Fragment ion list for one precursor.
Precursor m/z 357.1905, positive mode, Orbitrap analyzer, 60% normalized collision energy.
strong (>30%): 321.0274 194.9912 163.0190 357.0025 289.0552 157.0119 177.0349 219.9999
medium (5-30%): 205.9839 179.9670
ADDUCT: [M+Na]+
NEUTRAL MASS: 334.2005
PRECURSOR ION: C17H26N4NaO3+
FORMULA: C17H26N4O3
RDBE: 7
SMILES: Cc1cc(C(=O)N2CCOCC2)nn1CC(=O)NC1CCCCC1
